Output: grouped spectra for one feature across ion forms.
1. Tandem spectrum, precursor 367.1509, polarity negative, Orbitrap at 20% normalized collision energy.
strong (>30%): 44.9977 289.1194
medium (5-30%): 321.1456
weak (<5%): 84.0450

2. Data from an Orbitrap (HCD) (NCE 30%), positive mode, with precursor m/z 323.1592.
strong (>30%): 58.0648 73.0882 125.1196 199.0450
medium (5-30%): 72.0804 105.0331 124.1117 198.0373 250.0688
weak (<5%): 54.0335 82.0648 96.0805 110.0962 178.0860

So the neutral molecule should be 322.1527 from 367.1509 as [M+HCOO]-, 322.1519 from 323.1592 as [M+H]+.
- Provide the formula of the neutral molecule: C16H22N2O5
- Fragment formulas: from the [M+HCOO]- precursor, 321.1456 C16H21N2O5-; 289.1194 C15H17N2O4-; 44.9977 CHO2-
- Give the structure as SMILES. COC(=O)CCCNC(=O)c1ccnc(OC2CCOCC2)c1
